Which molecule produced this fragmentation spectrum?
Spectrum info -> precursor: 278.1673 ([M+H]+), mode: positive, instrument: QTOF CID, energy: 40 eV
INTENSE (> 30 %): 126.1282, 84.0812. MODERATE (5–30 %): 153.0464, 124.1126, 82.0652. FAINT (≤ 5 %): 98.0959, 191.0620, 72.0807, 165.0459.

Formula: C15H20FN3O
Smiles: CC(C)N1CCC(Nc2nc3cc(F)ccc3o2)CC1
Name: 5-fluoro-N-[1-(propan-2-yl)piperidin-4-yl]-1,3-benzoxazol-2-amine
